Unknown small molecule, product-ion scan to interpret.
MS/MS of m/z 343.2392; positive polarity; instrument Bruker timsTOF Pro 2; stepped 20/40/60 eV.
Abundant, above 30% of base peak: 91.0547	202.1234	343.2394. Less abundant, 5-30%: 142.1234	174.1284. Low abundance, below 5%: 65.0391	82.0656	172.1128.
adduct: [M+H]+
formula: C21H30N2O2
groups: amide, tertiary amine, benzene ring, piperidine, morpholine
smiles: O=C(C1CCN(Cc2ccccc2)CC1)N1CCOC2CCCCC21
